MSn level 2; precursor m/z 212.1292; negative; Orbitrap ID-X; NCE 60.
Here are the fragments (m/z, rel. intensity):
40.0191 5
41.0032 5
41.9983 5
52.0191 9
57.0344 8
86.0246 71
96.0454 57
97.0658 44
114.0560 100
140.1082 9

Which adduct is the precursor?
[M-H]-
Q: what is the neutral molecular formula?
C11H19NO3
Output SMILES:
CC(C)(C)CC(=O)NC1(C(=O)O)CCC1
